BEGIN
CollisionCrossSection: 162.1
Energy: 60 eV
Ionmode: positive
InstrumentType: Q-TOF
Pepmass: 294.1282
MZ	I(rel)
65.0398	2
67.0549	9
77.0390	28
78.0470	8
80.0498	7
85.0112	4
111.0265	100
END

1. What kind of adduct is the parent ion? [M+H]+
2. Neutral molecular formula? C14H19N3O2S
3. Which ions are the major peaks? 111.0265 C6H7S+, 85.0112 C4H5S+, 80.0498 C5H6N+, 67.0549 C5H7+
4. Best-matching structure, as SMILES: O(C)C1CC(c2nc(C)no2)N(CCc2cccs2)C1
